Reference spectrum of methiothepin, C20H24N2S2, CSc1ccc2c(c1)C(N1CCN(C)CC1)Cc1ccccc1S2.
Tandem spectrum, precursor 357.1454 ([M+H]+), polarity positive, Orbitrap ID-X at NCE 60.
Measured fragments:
+++ (30-100%): 210.0500 [C14H10S+],242.0222 [C14H10S2+],257.0457 [C15H13S2+]
++ (5-30%): 165.0701,198.0500 [C13H10S+],209.0423 [C14H9S+],224.0659 [C15H12S+]
+ (0-5%): 178.0780
